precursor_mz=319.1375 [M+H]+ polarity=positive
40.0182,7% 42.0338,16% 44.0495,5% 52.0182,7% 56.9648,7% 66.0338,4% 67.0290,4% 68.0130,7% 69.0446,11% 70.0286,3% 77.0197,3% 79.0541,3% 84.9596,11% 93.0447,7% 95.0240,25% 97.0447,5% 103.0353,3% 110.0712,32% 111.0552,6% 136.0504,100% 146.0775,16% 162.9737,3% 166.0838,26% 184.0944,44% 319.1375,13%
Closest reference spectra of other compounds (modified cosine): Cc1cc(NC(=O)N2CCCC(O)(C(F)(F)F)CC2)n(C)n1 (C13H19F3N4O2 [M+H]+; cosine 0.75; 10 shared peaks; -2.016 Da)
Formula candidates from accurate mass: C13H17F3N4O2 (-0.4 ppm), C11H22N6OS2 (+1.8 ppm), C16H16F2N4O (+3.2 ppm), C16H19FN4S (-3.8 ppm), C10H18F4N4O3 (-4.0 ppm); 24 CHNOPSFCl formulas within 5 ppm
Best-fit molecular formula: C13H17F3N4O2
Fragment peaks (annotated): 184.0944 C7H13F3NO+, 136.0504 C6H6N3O+, 110.0712 C5H8N3+
RDBE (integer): 6
Structure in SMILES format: Cc1nccc(NC(=O)N2CCCC(O)(C(F)(F)F)CC2)n1
Can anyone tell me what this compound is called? 4-hydroxy-N-(2-methylpyrimidin-4-yl)-4-(trifluoromethyl)azepane-1-carboxamide
Instrument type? Orbitrap ID-X, MSn scans merged into one pseudo-MS2
Energy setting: stepped or merged NCE 20/30/40/60
